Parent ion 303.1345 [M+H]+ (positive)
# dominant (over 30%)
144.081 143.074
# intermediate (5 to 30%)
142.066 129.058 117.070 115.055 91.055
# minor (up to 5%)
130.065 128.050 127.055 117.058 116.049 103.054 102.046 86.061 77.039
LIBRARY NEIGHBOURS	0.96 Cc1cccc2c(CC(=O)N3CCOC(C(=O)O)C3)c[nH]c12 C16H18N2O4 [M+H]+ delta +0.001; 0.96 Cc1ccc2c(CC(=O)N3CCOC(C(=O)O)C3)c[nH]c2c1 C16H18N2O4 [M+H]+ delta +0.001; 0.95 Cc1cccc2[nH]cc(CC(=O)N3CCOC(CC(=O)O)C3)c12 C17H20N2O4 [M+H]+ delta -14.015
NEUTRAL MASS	302.1267
CANDIDATE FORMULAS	C16H18N2O4 (+1.9 ppm), C9H15F5N6 (-2.0 ppm), C10H19N6O3P (+5.3 ppm), C12H24ClFO5 (-8.0 ppm); 41 CHNOPSFCl formulas within 10 ppm
FORMULA	C16H18N2O4
FRAGMENTS	144.081 C10H10N+; 143.074 C10H9N+; 142.066 C10H8N+; 129.058 C9H7N+; 128.050 C9H6N+; 127.055 C10H7+; 115.055 C9H7+
SMILES	[nH]1cc(CC(=O)N2CCOC(C(=O)O)C2)c2c(C)cccc12
INSTRUMENT	Bruker timsTOF Pro 2
COLLISION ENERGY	60 eV
CCS	166.3
